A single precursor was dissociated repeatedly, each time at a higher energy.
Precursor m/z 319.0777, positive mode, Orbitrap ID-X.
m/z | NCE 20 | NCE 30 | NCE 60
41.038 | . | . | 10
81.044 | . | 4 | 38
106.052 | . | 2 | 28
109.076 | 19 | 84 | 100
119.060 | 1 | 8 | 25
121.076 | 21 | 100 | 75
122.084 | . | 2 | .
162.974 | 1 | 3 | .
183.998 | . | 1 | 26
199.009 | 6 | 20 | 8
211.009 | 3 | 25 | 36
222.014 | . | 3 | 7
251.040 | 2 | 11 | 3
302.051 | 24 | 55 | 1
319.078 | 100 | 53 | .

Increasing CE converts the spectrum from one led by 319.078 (C15H16ClN4S+) to one led by 109.076 (C6H9N2+).
{"adduct": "[M+H]+", "fragments": "302.051 C15H13ClN3S+, 251.040 C12H12ClN2S+, 211.009 C9H8ClN2S+, 199.009 C8H8ClN2S+, 183.998 C8H7ClNS+, 121.076 C7H9N2+, 119.060 C7H7N2+, 109.076 C6H9N2+", "formula": "C15H15ClN4S", "smiles": "Cc1ccc(Cl)c2sc(N3CC(Cn4ccnc4)C3)nc12"}
